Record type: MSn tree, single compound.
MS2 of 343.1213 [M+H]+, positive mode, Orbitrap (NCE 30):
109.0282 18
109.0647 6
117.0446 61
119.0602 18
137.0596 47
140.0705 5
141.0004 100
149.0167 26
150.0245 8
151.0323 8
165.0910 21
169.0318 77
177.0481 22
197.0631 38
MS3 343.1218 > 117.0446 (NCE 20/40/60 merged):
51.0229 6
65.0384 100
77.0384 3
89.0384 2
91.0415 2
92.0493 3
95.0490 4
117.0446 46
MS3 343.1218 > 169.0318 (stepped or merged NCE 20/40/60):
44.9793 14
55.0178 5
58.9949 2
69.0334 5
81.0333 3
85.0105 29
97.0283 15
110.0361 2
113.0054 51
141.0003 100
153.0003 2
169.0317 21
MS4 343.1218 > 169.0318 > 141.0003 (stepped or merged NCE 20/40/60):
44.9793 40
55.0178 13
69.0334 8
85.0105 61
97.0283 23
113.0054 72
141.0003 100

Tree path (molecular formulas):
C17H19N4O2S+ -(C9H10N4)-> C8H9O2S+ -(C2H4)-> C6H5O2S+
{"formula": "C17H18N4O2S", "smiles": "c1cccc(-n2nnnc2SCCOc2ccc(OCC)cc2)c1"}
